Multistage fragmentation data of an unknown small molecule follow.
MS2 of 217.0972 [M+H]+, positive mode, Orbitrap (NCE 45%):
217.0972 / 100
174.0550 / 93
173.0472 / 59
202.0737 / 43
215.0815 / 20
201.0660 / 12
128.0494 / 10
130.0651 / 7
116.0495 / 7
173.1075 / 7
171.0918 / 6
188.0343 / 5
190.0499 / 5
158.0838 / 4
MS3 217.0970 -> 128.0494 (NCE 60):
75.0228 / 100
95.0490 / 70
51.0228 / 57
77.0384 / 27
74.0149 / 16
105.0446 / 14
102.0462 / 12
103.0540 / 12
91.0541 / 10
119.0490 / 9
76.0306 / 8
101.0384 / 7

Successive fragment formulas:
C12H13N2O2+ -(C3H7NO2)-> C9H6N+
Question: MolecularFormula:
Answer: C12H12N2O2
Question: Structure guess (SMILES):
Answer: CN(C)c1cc(C(=O)O)c2ccccc2n1
